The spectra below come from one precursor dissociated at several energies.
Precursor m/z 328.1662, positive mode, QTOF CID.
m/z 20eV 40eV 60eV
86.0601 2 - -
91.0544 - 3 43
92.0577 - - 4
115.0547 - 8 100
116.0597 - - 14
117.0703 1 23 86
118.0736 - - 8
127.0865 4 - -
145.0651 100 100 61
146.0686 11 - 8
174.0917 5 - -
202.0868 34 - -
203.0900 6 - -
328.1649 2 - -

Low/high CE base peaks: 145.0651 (C10H9O+) / 115.0547 (C9H7+).
- which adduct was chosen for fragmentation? [M+H]+
- Main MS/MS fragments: 202.0868 C12H12NO2+, 145.0651 C10H9O+, 117.0703 C9H9+, 115.0547 C9H7+, 91.0544 C7H7+
- Empirical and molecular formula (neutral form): C18H21N3O3
- Output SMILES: Cc1noc(C)c1N(C)C(=O)CNC(=O)c1ccc2c(c1)CCC2
